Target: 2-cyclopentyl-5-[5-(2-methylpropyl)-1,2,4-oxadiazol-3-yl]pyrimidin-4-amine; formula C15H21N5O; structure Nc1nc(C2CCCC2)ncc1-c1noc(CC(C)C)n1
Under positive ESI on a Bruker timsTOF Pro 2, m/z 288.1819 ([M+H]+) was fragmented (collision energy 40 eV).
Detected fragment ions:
136.0620[3] [C5H6N5+] 149.0702[4] 162.0819[6] 189.1142[21] [C10H13N4+] 204.1249[100] [C10H14N5+] 205.1090[48] [C10H13N4O+] 245.1278[7] [C12H15N5O+] 288.1827[48] [C15H22N5O+]
